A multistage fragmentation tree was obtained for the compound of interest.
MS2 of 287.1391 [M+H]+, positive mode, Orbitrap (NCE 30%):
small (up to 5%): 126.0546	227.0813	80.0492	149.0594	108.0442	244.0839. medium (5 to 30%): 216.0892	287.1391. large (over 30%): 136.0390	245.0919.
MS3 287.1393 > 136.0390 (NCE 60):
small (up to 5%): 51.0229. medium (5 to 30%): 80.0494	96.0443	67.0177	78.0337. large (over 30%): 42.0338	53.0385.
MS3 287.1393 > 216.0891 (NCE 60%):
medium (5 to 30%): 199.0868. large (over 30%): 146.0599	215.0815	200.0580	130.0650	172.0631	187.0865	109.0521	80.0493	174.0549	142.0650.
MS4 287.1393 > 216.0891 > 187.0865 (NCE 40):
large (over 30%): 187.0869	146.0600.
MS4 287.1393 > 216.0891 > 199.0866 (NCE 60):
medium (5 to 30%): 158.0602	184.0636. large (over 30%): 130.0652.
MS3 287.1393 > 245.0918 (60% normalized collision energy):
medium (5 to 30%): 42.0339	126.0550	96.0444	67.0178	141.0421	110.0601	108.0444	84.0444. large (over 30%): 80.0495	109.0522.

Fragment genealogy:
C16H19N2O3+ -(C9H13NO)-> C7H6NO2+
C16H19N2O3+ -(C4H7O)-> C12H12N2O2+ -(CHO)-> C11H11N2O+
C16H19N2O3+ -(C4H7O)-> C12H12N2O2+ -(HO)-> C12H11N2O+
C16H19N2O3+ -(C3H6)-> C13H13N2O3+
Question: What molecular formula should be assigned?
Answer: C16H18N2O3
Question: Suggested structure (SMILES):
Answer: CC(C)Oc1ccccc1NC(=O)c1ccn(C)c(=O)c1
